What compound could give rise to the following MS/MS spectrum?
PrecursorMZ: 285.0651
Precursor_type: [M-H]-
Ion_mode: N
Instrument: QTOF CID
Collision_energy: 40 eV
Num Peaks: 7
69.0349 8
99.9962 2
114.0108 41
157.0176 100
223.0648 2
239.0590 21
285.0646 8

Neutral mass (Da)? 286.0720
Can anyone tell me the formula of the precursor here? C12H14ClN2O4-
Annotate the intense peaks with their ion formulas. 239.0590 C11H12ClN2O2-, 157.0176 C6H6ClN2O-, 114.0108 C5H5ClN-
What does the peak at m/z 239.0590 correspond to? C11H12ClN2O2-
What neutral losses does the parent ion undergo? CH2O2 (formic acid (or H2O + CO)) to 239.0590
Neutral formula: C12H15ClN2O4
Rings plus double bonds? 6
Q: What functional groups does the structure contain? carboxylic acid, amide, alcohol, piperidine, aryl chloride
Exam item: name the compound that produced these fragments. 1-(4-chloro-1-methyl-1H-pyrrole-2-carbonyl)-4-hydroxypiperidine-4-carboxylic acid
Q: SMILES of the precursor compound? C1CC(O)(C(=O)O)CCN1C(=O)c1cc(Cl)cn1C
